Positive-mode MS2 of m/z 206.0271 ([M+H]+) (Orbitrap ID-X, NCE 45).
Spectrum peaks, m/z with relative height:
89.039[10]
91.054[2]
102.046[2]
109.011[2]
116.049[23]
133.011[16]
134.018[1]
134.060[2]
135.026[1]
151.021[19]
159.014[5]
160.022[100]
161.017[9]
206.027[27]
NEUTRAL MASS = 205.0197
CANDIDATE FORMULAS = C10H7NO2S (+0.4 ppm), C8HF2N5 (-0.9 ppm), C5H10F3NS2 (-4.2 ppm), C5H8ClN5S (+4.5 ppm); 5 CHNOPSFCl formulas within 5 ppm
FORMULA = C10H7NO2S
FRAGMENTS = 160.022 C9H6NS+; 159.014 C9H5NS+
RDBE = 8
NAME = 4-PHENYLTHIAZOLE-2-CARBOXYLIC ACID
SMILES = O=C(O)c1nc(-c2ccccc2)cs1
